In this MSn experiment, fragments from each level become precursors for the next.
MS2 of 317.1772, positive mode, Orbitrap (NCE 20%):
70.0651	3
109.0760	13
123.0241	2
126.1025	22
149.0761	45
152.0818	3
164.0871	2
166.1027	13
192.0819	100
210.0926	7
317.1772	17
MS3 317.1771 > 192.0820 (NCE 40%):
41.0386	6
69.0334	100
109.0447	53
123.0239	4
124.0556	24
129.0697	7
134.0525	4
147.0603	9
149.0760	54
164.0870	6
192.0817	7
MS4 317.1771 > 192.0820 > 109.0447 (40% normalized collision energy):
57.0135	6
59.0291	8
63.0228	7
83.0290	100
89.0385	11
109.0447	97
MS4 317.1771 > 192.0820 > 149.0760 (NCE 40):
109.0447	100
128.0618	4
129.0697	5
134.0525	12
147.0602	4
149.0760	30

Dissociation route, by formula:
C17H22FN4O+ -(C6H11N3)-> C11H11FNO+ -(C4H5NO)-> C7H6F+
C17H22FN4O+ -(C6H11N3)-> C11H11FNO+ -(CHNO)-> C10H10F+
ADDUCT	[M+H]+
FORMULA	C17H21FN4O
SMILES	Cn1cc(CCNC(=O)N2CCCC2c2ccc(F)cc2)cn1
